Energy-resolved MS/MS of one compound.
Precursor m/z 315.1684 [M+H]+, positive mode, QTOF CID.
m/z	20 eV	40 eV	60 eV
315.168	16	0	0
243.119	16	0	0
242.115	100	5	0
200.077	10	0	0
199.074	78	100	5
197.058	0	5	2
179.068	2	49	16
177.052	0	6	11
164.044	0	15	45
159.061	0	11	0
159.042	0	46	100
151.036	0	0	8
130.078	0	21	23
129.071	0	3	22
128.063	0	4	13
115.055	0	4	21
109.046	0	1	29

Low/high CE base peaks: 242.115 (C13H15F3N+) / 159.042 (C8H6F3+).
Exercise: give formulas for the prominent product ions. 242.115 C13H15F3N+; 199.074 C11H10F3+; 177.052 C11H7F2+; 159.061 C11H8F+; 159.042 C8H6F3+; 130.078 C10H10+. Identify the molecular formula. C16H21F3N2O. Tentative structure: C1CC1C(NC(C)C(=O)N(C)C)c1cccc(C(F)(F)F)c1.
